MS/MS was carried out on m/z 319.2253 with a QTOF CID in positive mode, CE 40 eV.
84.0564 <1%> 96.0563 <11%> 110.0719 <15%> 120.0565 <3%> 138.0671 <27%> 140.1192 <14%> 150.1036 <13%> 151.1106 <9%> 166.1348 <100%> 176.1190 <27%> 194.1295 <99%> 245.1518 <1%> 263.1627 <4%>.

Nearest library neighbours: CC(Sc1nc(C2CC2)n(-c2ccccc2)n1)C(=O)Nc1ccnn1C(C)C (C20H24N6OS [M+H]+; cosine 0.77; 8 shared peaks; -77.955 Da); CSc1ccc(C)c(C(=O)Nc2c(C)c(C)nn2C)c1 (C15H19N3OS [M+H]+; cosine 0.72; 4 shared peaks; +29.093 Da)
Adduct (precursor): [M+H]+
Which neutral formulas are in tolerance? C13H27FN6O2 (+0.2 ppm), C16H26N6O (+3.8 ppm), C11H26F4N6 (+7.9 ppm), C15H30N2O5 (+8.0 ppm); 13 CHNOPSFCl formulas within 10 ppm
Molecular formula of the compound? C16H26N6O
Candidate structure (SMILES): n1c(C(C)(C)C)cc(NC(=O)C(C)n2cncn2)n1C(C)(C)C
